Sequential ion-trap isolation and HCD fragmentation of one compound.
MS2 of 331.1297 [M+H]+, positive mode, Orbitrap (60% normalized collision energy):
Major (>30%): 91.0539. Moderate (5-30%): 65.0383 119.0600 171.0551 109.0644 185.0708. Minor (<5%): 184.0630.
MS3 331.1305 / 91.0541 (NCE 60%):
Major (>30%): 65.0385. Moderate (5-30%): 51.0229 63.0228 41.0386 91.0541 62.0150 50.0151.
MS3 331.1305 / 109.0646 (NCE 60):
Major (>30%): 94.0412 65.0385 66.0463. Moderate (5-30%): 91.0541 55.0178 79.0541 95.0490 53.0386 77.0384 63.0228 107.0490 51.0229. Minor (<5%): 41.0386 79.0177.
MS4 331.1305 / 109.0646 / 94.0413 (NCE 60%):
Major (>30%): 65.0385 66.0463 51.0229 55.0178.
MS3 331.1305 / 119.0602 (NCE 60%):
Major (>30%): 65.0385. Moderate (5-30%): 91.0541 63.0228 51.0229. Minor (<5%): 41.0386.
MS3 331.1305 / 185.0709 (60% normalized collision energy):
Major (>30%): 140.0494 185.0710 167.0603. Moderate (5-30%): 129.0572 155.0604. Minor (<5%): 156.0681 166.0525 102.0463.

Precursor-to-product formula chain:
C18H15N6O+, minus C11H8N6O gives C7H7+
formula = C18H14N6O
smiles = Cc1ccc(-n2nnc(C(=O)Nc3cccc4ncccc34)n2)cc1
